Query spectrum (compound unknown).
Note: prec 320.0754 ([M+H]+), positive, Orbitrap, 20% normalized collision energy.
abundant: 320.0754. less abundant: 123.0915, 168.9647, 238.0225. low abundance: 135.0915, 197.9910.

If [M+H]+ is correct, the neutral compound is 320.0754 - 1.0073 = 319.0681 Da.
The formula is C15H18BrN3 (-0.9 ppm, RDBE 8).
Formulas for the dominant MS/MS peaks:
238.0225 C11H13BrN+, loss of C4H6N2
197.9910 C8H9BrN+, loss of C7H10N2
168.9647 C7H6Br+, loss of C8H13N3
135.0915 C8H11N2+, loss of C7H8BrN
123.0915 C7H11N2+, loss of C8H8BrN
Candidate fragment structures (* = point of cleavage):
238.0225 *CC1CN(Cc2ccccc2Br)C1
168.9647 *Cc1ccccc1Br
135.0915 *CC(C*)Cn1ccnc1C
Record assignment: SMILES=Cc1nccn1CC1CN(Cc2ccccc2Br)C1; formula=C15H18BrN3
